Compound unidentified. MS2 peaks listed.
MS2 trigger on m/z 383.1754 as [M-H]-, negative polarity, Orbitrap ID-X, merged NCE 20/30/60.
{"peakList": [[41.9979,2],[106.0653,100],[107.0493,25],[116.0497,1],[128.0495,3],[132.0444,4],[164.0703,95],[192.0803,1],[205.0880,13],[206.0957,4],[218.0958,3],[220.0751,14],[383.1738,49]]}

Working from [M-H]-: M = 383.1754 + 1.0073 = 384.1827 Da.
5 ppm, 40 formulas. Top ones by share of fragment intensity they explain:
C15H22F2N8O2 -1.8 ppm, 93%
C25H24N2O2 -2.9 ppm, 100%
C16H26FN6O2P -3.2 ppm, 98%
m/z 206.0957 is explained by C25H24N2O2 as C15H12N-; no subformula of C16H26FN6O2P matches it.
Most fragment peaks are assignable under C25H24N2O2, so it is kept (-2.9 ppm, RDBE 15).
Major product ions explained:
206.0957 C15H12N-, loss of C10H11NO2
205.0880 C15H11N-, loss of C10H12NO2
164.0703 C9H10NO2-, loss of C16H13N
132.0444 C8H6NO-, loss of C17H17NO
107.0493 C7H7O-, loss of C18H16N2O
106.0653 C7H8N-, loss of C18H15NO2
Each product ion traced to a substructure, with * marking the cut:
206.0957 *C(c1ccccc1)c1c[nH]c2ccccc12
205.0880 *C(c1ccccc1)c1c[nH]c2ccccc12
164.0703 *NC(=O)COc1ccc(C)cc1
107.0493 *Oc1ccc(C)cc1
Annotated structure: N-[2-(1H-indol-3-yl)-2-phenylethyl]-2-(4-methylphenoxy)acetamide (C25H24N2O2), c1cc(C)ccc1OCC(=O)NCC(c1ccccc1)c1c[nH]c2ccccc12
